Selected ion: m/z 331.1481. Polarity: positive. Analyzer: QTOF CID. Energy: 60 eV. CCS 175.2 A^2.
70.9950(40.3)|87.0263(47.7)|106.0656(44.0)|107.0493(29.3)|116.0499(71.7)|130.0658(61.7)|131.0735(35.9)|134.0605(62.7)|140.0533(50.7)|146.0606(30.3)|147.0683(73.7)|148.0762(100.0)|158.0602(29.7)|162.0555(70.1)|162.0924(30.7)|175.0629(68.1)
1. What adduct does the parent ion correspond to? [M+H]+
2. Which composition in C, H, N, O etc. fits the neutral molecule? C18H22N2O2S
3. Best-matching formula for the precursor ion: C18H23N2O2S+
4. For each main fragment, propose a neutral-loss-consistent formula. 175.0629 C10H9NO2+, 162.0555 C9H8NO2+, 148.0762 C9H10NO+, 147.0683 C9H9NO+, 140.0533 C7H10NS+, 134.0605 C8H8NO+, 130.0658 C9H8N+, 116.0499 C8H6N+
5. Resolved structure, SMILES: COc1cccc2c1N(C(=O)c1sc(C(C)C)nc1C)CCC2
